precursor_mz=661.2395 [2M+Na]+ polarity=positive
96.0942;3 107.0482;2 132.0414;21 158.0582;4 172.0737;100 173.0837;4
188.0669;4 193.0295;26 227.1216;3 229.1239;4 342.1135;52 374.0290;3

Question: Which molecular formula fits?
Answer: C17H21NO3S
Question: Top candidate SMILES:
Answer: C#CCNC(=O)C1(S(=O)(=O)c2cc(C)ccc2C)CCCC1
Question: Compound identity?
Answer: 1-(2,5-dimethylbenzenesulfonyl)-N-(prop-2-yn-1-yl)cyclopentane-1-carboxamide
Question: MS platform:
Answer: Bruker timsTOF Pro 2
Question: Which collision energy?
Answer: 60 eV
Question: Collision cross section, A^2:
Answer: 249.8
